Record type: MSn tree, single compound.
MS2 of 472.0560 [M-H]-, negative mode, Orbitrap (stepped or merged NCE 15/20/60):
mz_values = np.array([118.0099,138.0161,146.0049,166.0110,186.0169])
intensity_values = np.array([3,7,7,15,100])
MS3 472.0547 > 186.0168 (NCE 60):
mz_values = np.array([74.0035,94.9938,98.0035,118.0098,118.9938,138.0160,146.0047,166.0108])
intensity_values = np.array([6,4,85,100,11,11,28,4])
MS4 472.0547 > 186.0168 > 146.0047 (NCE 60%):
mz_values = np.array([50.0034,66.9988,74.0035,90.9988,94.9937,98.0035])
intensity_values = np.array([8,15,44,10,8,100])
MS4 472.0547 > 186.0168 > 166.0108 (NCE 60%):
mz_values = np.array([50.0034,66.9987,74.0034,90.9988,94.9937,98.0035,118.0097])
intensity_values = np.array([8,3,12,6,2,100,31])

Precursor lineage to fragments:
C20H12F6N3O2S- -(C12H9F3N2OS)-> C8H3F3NO- -(F2H2)-> C8HFNO-
C20H12F6N3O2S- -(C12H9F3N2OS)-> C8H3F3NO- -(FH)-> C8H2F2NO-
Formula	C20H13F6N3O2S
Class	Benzoic acids and derivatives
Name	Monepantel
Smiles	CC(C#N)(COc1cc(C#N)ccc1C(F)(F)F)NC(=O)c1ccc(SC(F)(F)F)cc1
